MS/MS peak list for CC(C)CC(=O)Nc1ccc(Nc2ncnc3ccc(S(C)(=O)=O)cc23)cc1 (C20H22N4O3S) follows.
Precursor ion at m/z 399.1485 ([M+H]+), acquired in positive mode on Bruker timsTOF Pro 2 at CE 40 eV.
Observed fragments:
above 30% of base peak | 399.149 315.092 277.109 236.106
5-30% | 316.087 305.141 263.094 235.110
CCS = 213.3
